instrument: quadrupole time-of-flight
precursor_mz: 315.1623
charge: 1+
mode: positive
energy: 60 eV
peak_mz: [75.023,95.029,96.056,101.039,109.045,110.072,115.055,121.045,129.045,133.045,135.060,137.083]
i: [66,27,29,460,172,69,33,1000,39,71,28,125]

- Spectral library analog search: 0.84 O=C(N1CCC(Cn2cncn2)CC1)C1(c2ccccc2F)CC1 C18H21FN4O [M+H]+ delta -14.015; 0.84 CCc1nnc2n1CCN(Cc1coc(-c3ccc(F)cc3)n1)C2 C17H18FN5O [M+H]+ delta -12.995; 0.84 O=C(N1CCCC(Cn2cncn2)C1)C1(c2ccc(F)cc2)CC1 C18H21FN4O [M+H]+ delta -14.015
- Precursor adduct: [M+H]+
- Computed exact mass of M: 314.1543
- Empirical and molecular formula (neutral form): C17H19FN4O
- What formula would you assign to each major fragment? 121.045 C8H6F+; 109.045 C7H6F+; 101.039 C8H5+
- Substructures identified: amide; benzene ring; aryl fluoride
- Putative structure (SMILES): c1(C2(C(=O)N3CCn4c(C)nnc4C3)CCC2)ccc(F)cc1
